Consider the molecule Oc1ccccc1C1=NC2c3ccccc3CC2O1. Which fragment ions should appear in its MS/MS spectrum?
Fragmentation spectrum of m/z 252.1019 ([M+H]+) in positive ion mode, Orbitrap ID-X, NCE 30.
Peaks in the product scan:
over 30%: 132.080; 252.102. 5 to 30%: 121.028; 115.054; 120.044.
